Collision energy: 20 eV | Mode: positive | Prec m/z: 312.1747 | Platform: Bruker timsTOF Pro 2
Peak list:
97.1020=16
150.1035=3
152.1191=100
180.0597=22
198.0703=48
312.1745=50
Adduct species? [M+H]+. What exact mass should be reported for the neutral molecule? 311.1667. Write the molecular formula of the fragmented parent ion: C15H26N3O2S+. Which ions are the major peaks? 198.0703 C8H12N3OS+; 180.0597 C8H10N3S+; 152.1191 C8H14N3+. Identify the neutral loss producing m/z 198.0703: C7H14O. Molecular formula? C15H25N3O2S. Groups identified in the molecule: sulfonamide; piperidine; pyrazole. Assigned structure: CC1CC(C)(CS(=O)(=O)N2CCCC(c3ccn[nH]3)C2)C1. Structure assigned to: 1-[(1,3-dimethylcyclobutyl)methanesulfonyl]-3-(1H-pyrazol-5-yl)piperidine.
